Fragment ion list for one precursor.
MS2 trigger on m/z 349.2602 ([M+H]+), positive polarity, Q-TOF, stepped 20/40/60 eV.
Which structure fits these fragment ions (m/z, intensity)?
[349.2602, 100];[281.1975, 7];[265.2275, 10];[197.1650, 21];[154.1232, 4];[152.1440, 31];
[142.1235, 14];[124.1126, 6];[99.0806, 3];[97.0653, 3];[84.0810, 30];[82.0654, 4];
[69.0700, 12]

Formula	C19H32N4O2
Groups	secondary amine; tertiary amine; piperidine; prenyl
Smiles	CC(C)=CCN1CCC(NC(c2nc(C)no2)C2CCOCC2)CC1
